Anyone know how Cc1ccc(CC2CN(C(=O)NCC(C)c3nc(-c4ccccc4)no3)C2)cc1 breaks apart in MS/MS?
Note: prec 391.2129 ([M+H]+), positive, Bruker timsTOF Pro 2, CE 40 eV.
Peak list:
MZ	height	Annotation
84.0447	9	C4H6NO+
105.0702	17	C8H9+
117.0704	8	C9H9+
119.0607	13	C7H7N2+
128.0625	8	C10H8+
129.0699	4	C10H9+
130.0784	17	C10H10+
143.0861	52	C11H11+
145.0401	11	C8H5N2O+
145.1018	100	C11H13+
187.0869	5	C11H11N2O+
205.1341	5	C12H17N2O+
